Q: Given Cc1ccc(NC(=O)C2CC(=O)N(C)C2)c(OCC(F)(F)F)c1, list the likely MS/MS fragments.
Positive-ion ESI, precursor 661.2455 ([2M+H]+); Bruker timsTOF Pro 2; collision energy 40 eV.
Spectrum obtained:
above 30% of base peak: 331.127 [C15H18F3N2O3+], 288.085 [C13H13F3NO3+]. 5-30%: 206.079 [C9H11F3NO+]. below 5%: 126.055 [C6H8NO2+], 98.061 [C5H8NO+].
CCS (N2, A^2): 236.9
